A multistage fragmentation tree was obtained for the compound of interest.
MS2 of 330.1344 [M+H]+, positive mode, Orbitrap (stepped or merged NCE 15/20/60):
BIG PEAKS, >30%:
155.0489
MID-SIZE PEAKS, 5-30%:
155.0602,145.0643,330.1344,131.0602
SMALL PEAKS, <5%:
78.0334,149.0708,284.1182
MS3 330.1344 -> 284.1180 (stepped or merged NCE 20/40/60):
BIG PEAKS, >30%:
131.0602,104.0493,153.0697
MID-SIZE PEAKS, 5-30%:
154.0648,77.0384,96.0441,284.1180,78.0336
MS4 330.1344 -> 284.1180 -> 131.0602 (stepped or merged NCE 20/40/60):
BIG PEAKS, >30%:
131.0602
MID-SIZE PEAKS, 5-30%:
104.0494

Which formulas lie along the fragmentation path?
C19H16N5O+ -(H2N2O)-> C19H14N3+
formula: C19H15N5O
smiles: O=C(NCc1cn(-c2cccnc2)nn1)c1cccc2ccccc12
